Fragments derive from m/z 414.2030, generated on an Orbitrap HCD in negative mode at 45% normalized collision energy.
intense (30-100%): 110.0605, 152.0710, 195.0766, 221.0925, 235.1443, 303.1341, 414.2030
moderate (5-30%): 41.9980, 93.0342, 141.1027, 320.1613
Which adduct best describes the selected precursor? [M-H]-. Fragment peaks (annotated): 235.1443 C13H19N2O2-, 195.0766 C9H11N2O3-, 152.0710 C8H10NO2-. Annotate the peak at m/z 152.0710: C8H10NO2-. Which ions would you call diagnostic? 41.9980 = cyanate. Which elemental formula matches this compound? C22H29N3O5. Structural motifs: ester, amide, methoxy, piperidine, furan. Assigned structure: COC(=O)c1c(C)[nH]c(C(=O)N2CCC(CC(=O)NCc3ccc(C)o3)CC2)c1C.
